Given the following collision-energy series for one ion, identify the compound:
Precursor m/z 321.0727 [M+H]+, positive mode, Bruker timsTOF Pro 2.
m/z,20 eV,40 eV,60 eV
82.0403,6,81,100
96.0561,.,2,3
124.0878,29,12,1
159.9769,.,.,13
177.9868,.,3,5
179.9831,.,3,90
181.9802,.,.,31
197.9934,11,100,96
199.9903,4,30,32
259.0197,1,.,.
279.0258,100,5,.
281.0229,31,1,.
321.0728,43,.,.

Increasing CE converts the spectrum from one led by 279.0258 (C9H7ClF3N4O+) to one led by 82.0403 (C3H4N3+).
Q: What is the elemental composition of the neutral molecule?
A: C12H12ClF3N4O
Q: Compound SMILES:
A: CC(C)n1ncnc1Cn1cc(C(F)(F)F)cc(Cl)c1=O
